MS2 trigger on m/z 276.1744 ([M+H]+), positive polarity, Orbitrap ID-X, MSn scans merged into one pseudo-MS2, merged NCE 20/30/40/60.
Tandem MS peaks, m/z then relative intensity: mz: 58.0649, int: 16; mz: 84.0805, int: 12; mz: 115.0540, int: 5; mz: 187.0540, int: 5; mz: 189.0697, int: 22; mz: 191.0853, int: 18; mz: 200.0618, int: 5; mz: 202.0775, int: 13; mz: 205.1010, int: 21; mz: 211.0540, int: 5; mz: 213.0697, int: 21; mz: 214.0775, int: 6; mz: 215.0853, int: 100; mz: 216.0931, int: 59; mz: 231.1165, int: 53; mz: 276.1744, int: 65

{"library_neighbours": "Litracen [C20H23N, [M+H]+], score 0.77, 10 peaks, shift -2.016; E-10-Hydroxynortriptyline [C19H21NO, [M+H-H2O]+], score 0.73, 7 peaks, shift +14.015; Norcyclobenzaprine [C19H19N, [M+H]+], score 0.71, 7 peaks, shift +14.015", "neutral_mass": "275.1674", "formula": "C20H21N", "neutral_losses": "C2H7N (dimethylamine or ethylamine) to 231.1165", "diagnostic_ions": "58.0649 = dimethyliminium", "rdbe": "11", "class": "Benzenoids / Dibenzocycloheptenes", "groups": "tertiary amine; benzene ring", "smiles": "CN(C)CCC=C1c2ccccc2C=Cc2ccccc21", "name": "cyclobenzaprine"}
